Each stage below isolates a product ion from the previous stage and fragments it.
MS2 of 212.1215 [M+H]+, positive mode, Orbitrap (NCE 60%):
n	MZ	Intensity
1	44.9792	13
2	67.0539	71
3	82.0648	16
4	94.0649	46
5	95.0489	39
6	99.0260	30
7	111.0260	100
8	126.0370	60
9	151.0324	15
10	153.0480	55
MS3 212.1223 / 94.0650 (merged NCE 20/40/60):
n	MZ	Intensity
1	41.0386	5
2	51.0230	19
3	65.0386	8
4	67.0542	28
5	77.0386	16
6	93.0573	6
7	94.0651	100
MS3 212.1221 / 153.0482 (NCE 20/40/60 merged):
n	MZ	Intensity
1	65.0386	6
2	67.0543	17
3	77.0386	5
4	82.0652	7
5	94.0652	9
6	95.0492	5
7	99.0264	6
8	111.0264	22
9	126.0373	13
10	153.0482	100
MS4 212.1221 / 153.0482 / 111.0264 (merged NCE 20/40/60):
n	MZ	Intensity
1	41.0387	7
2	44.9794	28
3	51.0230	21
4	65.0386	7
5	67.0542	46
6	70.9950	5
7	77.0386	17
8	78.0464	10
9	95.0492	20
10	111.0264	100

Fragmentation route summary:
C10H18N3S+, minus C3H9N gives C7H9N2S+, minus CH2N2 gives C6H7S+
FORMULA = C10H17N3S
CLASS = Amines
SMILES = CCCNC1CCc2nc(N)sc2C1
